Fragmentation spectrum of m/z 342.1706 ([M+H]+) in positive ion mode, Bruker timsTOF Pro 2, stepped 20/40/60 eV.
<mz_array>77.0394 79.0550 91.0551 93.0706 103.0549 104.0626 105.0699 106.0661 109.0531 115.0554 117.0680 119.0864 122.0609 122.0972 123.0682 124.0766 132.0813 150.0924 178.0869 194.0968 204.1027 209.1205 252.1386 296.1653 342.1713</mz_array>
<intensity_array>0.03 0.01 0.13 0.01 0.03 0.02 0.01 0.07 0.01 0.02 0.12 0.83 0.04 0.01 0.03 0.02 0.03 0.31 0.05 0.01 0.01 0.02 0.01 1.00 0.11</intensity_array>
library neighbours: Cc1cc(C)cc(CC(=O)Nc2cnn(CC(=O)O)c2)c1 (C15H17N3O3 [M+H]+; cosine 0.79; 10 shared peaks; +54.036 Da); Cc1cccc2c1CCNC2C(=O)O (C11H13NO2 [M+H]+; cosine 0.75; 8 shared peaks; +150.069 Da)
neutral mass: 341.1627
formula: C20H23NO4
fragments: 296.1653 C19H22NO2+; 178.0869 C10H12NO2+; 150.0924 C9H12NO+; 122.0609 C7H8NO+; 119.0864 C9H11+; 106.0661 C7H8N+; 103.0549 C8H7+; 91.0551 C7H7+
diagnostic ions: 91.0551 = benzyl/tropylium; 77.0394 = phenyl
rdbe: 10
name: 2-{2-methyl-5-[2-(4-methylphenyl)propanamido]phenoxy}propanoic acid
smiles: Cc1ccc(C(C)C(=O)Nc2ccc(C)c(OC(C)C(=O)O)c2)cc1
